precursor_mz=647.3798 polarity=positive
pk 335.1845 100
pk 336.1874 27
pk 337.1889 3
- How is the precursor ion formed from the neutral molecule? [2M+Na]+
- What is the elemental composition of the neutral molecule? C18H24N4O
- MS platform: Bruker timsTOF Pro 2
- Collision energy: 60 eV
- Collision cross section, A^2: 258.0
